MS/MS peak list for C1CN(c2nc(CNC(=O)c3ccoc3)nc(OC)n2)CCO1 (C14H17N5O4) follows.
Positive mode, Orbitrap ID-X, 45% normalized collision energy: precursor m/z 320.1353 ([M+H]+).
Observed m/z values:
> 30 %: [95.012 [C5H3O2+] 127.086 302.125 [C14H16N5O3+]]
5–30 %: [91.054 152.082 245.103 320.135 [C14H18N5O4+]]
≤ 5 %: [83.060 86.060 [C4H8NO+] 209.103 [C9H13N4O2+]]
